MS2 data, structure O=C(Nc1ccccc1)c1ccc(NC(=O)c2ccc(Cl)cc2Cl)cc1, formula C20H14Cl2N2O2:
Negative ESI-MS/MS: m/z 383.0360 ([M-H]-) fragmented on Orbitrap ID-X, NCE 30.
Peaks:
92.051 ... 0.03, 144.962 ... 0.08, 237.066 ... 1.00, 383.035 ... 0.10
